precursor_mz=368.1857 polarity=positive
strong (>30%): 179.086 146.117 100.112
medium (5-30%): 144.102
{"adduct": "[M+H]+", "formula": "C22H25NO4", "rdbe": "11", "class": "Amino acids, peptides, and analogues", "groups": "carboxylic acid, carbamate, benzene ring", "name": "Fmoc-N-Me-Ile-OH", "smiles": "CCC(C)C(C(=O)O)N(C)C(=O)OCC1c2ccccc2-c2ccccc21", "instrument": "Orbitrap ID-X", "collision_energy": "NCE 20"}
